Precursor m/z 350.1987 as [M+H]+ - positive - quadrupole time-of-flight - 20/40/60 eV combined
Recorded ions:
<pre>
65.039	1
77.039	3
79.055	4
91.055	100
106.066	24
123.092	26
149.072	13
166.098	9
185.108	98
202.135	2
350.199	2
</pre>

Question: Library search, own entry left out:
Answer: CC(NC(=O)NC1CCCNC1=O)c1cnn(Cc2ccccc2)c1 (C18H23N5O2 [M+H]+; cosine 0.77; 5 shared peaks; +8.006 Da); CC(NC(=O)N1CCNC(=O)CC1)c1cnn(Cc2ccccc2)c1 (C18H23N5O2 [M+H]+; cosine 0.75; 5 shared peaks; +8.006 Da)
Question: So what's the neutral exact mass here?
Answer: 349.1903
Question: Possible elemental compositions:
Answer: C16H31NO5S (-2.5 ppm), C12H27F4N5S (-2.6 ppm), C20H23N5O (+3.3 ppm), C15H29FN3O3P (-4.7 ppm), C15H23F4N5 (+7.1 ppm); 27 CHNOPSFCl formulas within 10 ppm
Question: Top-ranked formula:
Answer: C20H23N5O
Question: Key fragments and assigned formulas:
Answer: 185.108 C12H13N2+, 123.092 C7H11N2+, 91.055 C7H7+
Question: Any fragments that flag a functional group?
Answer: 91.055 = benzyl/tropylium; 77.039 = phenyl
Question: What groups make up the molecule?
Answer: urea; benzene ring; pyridine; pyrazole
Question: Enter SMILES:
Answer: Cc1cccc(CNC(=O)NC(C)c2cnn(Cc3ccccc3)c2)n1
Question: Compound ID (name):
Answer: 3-[1-(1-benzyl-1H-pyrazol-4-yl)ethyl]-1-[(6-methylpyridin-2-yl)methyl]urea
